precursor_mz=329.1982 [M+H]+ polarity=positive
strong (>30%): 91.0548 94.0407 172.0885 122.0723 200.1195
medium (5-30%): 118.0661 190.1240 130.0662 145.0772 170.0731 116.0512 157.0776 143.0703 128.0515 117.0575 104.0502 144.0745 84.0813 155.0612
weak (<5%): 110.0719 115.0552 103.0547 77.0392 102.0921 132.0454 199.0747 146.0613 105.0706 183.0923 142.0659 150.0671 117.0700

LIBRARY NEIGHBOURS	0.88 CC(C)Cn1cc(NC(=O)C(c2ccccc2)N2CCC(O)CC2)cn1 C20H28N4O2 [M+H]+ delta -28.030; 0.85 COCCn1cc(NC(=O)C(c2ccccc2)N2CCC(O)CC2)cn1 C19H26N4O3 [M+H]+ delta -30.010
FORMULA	C18H24N4O2
RDBE	9
GROUPS	amide, alcohol, tertiary amine, benzene ring, piperidine, pyrazole
SMILES	c1ccccc1C(C(=O)Nc1cnn(CC)c1)N1CCC(O)CC1
INSTRUMENT	Bruker timsTOF Pro 2
COLLISION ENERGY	60 eV
CCS	186.6
